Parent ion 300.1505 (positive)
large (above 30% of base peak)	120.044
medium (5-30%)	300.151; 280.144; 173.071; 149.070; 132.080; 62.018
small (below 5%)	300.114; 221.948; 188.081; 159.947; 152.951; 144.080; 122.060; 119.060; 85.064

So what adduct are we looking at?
[M+H]+
Which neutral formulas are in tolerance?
C17H18FN3O (-0.6 ppm), C11H26ClN3O2S (-0.7 ppm), C19H22ClN (-2.9 ppm), C14H19F2N3O2 (-4.4 ppm), C13H27Cl2NO2 (+4.5 ppm); 12 CHNOPSFCl formulas within 5 ppm
What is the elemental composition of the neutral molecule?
C17H18FN3O
Top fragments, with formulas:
280.144 C17H18N3O+; 173.071 C10H9N2O+; 149.070 C8H9N2O+; 132.080 C9H10N+; 122.060 C7H8NO+; 120.044 C7H6NO+
Losses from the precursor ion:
FH (hydrogen fluoride) to 280.144
Identify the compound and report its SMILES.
Cc1ccc(C(=O)N2CCC(F)(c3cccnc3)CC2)cn1
Chemical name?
5-[4-fluoro-4-(pyridin-3-yl)piperidine-1-carbonyl]-2-methylpyridine
Instrument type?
Orbitrap ID-X
Which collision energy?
NCE 30%
